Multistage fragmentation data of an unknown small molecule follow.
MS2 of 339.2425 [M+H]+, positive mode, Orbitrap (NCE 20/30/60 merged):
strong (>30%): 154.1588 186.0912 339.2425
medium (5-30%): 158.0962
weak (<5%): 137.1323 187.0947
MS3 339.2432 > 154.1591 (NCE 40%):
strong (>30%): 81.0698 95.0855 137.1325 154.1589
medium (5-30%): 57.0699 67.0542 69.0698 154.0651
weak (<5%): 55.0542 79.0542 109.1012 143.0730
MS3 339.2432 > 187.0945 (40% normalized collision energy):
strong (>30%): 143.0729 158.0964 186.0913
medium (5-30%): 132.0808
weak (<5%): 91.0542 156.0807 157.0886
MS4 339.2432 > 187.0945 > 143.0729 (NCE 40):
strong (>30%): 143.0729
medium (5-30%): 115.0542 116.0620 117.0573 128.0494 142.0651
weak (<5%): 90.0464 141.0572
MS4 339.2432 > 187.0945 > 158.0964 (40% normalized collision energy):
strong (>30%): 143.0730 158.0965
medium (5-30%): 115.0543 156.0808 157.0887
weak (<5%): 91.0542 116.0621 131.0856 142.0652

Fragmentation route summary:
C22H31N2O+ -(C12H11NO)-> C10H20N+
- Which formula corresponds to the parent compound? C22H30N2O
- What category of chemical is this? Organoheterocyclic compounds > Quinolines and derivatives
- Assigned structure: Cc1[nH]c2c(C)cccc2c(=O)c1CN1CC2(C)CC1CC(C)(C)C2
- Assigned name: 2,8-dimethyl-3-[(1,3,3-trimethyl-6-azabicyclo[3.2.1]oct-6-yl)methyl]-4-quinolinol
